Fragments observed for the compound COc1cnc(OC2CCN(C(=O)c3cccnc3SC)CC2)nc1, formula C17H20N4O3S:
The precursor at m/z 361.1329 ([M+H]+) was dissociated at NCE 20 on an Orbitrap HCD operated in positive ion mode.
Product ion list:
[127.050,151];[152.016,550];[181.043,36];[235.090,999]
